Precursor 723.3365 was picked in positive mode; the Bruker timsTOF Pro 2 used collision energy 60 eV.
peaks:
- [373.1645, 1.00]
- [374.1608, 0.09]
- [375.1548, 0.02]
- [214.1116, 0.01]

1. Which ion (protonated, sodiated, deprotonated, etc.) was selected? [2M+Na]+
2. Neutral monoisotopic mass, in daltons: 350.1743
3. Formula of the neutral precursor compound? C20H22N4O2
4. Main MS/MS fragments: 373.1645 C20H22N4NaO2+
5. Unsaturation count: 12
